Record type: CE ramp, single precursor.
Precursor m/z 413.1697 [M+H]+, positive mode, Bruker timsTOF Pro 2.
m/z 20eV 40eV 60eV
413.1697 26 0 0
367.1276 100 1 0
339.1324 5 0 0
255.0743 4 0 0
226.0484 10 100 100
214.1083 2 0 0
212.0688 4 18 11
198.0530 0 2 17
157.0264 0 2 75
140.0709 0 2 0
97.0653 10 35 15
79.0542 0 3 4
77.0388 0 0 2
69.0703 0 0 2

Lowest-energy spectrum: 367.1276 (C18H18F3N2O3+) on top. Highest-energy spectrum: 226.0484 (C11H7F3NO+) on top.
Fragments: 367.1276 C18H18F3N2O3+, 226.0484 C11H7F3NO+, 198.0530 C10H7F3N+, 97.0653 C6H9O+
Formula: C20H23F3N2O4
Smiles: CCOC(=O)C1(CNC(=O)c2cc3cc(C(F)(F)F)ccc3n2C)CCCOC1
